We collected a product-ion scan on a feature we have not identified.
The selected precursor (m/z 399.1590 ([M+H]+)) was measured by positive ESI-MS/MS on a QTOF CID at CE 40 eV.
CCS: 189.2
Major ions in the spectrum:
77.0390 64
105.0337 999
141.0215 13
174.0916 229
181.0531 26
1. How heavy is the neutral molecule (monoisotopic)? 398.1510
2. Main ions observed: 174.0916 C11H12NO+, 105.0337 C7H5O+, 77.0390 C6H5+
3. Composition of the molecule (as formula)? C21H23ClN4O2
4. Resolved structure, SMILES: O=C(NC1CCN(c2ncccc2Cl)C1)C1CCCN1C(=O)c1ccccc1
